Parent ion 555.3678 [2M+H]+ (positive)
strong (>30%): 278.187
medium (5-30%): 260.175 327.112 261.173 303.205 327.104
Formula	C15H23N3O2
Groups	amide, morpholine, pyrazole
Smiles	Cn1cc(C(=O)N2CC(C)(C)OC3(CCCC3)C2)cn1
Name	7,7-dimethyl-9-(1-methyl-1H-pyrazole-4-carbonyl)-6-oxa-9-azaspiro[4.5]decane
Instrument	Bruker timsTOF Pro 2
Collision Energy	stepped 20/40/60 eV
Ccs	233.7
